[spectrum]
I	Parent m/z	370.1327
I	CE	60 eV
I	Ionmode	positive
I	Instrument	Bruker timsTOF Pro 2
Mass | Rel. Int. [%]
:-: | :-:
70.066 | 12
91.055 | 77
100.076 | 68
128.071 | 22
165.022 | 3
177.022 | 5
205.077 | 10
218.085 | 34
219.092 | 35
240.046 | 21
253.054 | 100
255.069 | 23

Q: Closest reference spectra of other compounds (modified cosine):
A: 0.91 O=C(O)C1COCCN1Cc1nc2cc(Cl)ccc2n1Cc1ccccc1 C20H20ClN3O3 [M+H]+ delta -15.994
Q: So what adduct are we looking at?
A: [M+H]+
Q: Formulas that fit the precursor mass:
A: C20H20ClN3O2 (+2.8 ppm), C14H27NO6S2 (-6.9 ppm), C14H19N5O7 (-8.2 ppm); 90 CHNOPSFCl formulas within 10 ppm
Q: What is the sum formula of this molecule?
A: C20H20ClN3O2
Q: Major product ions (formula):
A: 255.069 C15H12ClN2+, 253.054 C15H10ClN2+, 219.092 C15H11N2+, 100.076 C5H10NO+, 91.055 C7H7+
Q: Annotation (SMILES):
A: O=C(O)C1CCCN1Cc1nc2cc(Cl)ccc2n1Cc1ccccc1
